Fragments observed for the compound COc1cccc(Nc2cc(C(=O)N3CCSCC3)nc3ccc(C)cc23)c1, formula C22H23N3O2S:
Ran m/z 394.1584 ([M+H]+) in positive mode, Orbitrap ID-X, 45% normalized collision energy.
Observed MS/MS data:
[263.1178, 100][C17H15N2O+] [281.1286, 100] [248.0944, 54][C16H12N2O+] [394.1581, 16][C22H24N3O2S+] [232.0996, 4][C16H12N2+] [220.0994, 2][C15H12N2+]
